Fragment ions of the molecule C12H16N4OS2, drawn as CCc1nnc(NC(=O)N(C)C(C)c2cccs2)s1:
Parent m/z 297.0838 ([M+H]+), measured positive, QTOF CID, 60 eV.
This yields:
- STRONG, 30-100%: 111.0271
- MEDIUM, 5-30%: 75.0025	77.0398	113.0179	130.0445	156.0232
- WEAK, 0-5%: 85.0118	88.0224	100.9814	115.0217
Ion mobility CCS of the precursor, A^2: 167.1
